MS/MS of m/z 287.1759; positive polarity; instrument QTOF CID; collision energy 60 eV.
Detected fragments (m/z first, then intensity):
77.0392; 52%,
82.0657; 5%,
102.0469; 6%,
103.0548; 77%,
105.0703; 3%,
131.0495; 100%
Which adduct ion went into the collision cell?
[M+H]+
Formula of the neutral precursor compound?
C17H22N2O2
Resolved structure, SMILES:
CN(C)C(=O)C1CCN(Cc2coc3ccccc23)CC1
Name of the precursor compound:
1-[(1-benzofuran-3-yl)methyl]-N,N-dimethylpiperidine-4-carboxamide
